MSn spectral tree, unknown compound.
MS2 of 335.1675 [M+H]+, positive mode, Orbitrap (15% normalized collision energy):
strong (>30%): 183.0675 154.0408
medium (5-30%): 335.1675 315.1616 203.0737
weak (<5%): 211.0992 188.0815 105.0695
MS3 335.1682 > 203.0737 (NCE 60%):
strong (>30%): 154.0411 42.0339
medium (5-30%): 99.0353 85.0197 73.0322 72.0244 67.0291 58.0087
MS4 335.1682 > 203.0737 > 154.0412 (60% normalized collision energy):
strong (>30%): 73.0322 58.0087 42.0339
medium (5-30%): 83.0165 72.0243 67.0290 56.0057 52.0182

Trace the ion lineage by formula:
C17H21F2N4O+ -(C10H12)-> C7H9F2N4O+ -(CH4FN)-> C6H5FN3O+
Formula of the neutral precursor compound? C17H20F2N4O
Give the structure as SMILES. Cn1ncc(NC(=O)N2CC(C)(C)C2c2ccccc2)c1C(F)F
